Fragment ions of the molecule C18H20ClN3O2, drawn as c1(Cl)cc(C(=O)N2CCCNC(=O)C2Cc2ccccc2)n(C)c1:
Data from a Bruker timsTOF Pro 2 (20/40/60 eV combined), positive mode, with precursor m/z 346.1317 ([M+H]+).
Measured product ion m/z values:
mass <- c(78.035, 87.001, 105.071, 114.011, 134.097, 142.006, 160.113, 186.092, 199.064, 203.119, 231.113, 318.137, 346.130)
h <- c(0.028, 0.035, 0.062, 0.074, 0.067, 1.000, 0.020, 0.052, 0.307, 0.103, 0.050, 0.308, 0.049)
label <- c("C5H4N+", NA, "C8H9+", "C5H5ClN+", "C9H12N+", "C6H5ClNO+", "C11H14N+", "C12H12NO+", "C9H12ClN2O+", "C12H15N2O+", "C13H15N2O2+", "C17H21ClN3O+", NA)
Ion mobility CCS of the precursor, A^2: 177.2
